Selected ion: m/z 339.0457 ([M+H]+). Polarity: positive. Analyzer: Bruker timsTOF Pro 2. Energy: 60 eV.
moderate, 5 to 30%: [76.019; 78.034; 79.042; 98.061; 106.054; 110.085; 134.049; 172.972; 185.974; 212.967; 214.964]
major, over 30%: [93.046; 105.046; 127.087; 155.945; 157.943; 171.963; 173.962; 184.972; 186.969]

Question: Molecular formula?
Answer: C13H15BrN4O2
Question: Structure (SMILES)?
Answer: Cc1nn(C)c(C)c1OCC(=O)Nc1ncccc1Br
